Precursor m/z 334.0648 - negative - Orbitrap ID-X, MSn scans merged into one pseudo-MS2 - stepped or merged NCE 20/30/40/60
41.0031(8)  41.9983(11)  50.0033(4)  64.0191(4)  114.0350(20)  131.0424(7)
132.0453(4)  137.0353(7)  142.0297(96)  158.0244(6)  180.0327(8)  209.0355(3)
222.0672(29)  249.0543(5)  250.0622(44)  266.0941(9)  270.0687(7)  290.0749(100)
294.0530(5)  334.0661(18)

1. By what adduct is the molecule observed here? [M-H]-
2. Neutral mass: 335.0718
3. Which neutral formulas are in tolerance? C15H11F2N3O4 (+0.9 ppm), C13H13F4N3OS (+1.6 ppm), C10H9N9O5 (-1.8 ppm), C16H7F2N7 (-3.1 ppm); 47 CHNOPSFCl formulas within 5 ppm
4. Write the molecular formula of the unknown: C15H11F2N3O4
5. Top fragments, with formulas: 290.0749 C14H10F2N3O2-, 270.0687 C14H9FN3O2-, 250.0622 C14H8N3O2-, 222.0672 C13H8N3O-, 142.0297 C9H4NO-, 131.0424 C5H5F2N2-, 114.0350 C8H4N-, 41.9983 CNO-
6. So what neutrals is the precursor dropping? CO2 (carbon dioxide) to 290.0749
7. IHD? 11
8. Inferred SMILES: Cn1ncc(C(=O)Nc2ccc3oc(C(=O)O)cc3c2)c1C(F)F
